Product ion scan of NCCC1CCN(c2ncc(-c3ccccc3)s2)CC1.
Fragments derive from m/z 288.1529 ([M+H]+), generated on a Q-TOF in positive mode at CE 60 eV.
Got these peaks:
tall: 91.0545; 116.0496; 134.0192; 135.0269; 189.0497
medium: 77.0387; 89.0375; 102.0469; 103.0550; 121.0113; 130.0652; 133.0104; 149.0311; 160.0221; 161.0288; 162.0375; 175.0459; 176.0399; 187.0326
CCS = 171.6
